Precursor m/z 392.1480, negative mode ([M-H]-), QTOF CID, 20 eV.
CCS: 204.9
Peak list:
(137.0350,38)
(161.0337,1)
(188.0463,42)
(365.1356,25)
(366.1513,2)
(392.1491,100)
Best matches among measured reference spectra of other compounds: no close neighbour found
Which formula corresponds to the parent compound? C19H19N7O3
Detected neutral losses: CHN (hydrogen cyanide) to 365.1356
Structure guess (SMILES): O=C(NC1CCN(c2ncccn2)CC1)c1cnn(-c2ccc([N+](=O)[O-])cc2)c1
Molecule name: 1-(4-nitrophenyl)-N-[1-(pyrimidin-2-yl)piperidin-4-yl]-1H-pyrazole-4-carboxamide
